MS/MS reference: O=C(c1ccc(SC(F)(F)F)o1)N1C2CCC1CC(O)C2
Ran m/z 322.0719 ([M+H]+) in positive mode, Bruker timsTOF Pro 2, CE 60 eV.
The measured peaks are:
68.980 : 3
69.988 : 3
77.040 : 11
91.055 : 10
93.071 : 4
97.983 : 9
138.983 : 100
194.973 : 17
Collision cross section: 166.3
